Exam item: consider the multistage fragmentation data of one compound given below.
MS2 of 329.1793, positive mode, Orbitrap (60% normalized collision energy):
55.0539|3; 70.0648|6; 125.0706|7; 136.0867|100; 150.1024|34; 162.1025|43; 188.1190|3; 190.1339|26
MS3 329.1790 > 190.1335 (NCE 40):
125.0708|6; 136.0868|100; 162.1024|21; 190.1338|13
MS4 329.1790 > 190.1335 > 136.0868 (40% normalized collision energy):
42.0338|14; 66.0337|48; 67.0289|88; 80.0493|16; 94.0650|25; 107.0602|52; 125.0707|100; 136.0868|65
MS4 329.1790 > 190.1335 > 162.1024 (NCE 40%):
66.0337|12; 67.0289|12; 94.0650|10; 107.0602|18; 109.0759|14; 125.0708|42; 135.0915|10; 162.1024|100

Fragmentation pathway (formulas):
C18H25N4S+ -(C7H9NS)-> C11H16N3+ -(C4H6)-> C7H10N3+
C18H25N4S+ -(C7H9NS)-> C11H16N3+ -(C2H4)-> C9H12N3+
Which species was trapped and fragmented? [M+H]+. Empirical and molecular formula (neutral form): C18H24N4S. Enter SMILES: n1c(C)cc(C)nc1N1CCC(N2CCc3sccc3C2)CC1.
